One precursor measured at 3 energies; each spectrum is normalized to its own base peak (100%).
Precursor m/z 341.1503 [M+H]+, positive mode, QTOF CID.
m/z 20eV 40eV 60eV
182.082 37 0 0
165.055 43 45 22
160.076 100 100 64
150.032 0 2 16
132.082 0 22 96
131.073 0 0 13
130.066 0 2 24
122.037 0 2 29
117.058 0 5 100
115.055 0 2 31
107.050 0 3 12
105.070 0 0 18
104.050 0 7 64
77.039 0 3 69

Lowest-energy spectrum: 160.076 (C10H10NO+) on top. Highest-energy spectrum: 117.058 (C8H7N+) on top.
1. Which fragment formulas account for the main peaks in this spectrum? 182.082 C9H12NO3+, 165.055 C9H9O3+, 160.076 C10H10NO+, 132.082 C9H10N+, 131.073 C9H9N+, 130.066 C9H8N+, 122.037 C7H6O2+, 117.058 C8H7N+
2. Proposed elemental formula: C19H20N2O4
3. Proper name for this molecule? 2,5-dimethoxy-N-(5-oxo-1-phenylpyrrolidin-3-yl)benzamide
4. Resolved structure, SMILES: COc1ccc(OC)c(C(=O)NC2CC(=O)N(c3ccccc3)C2)c1
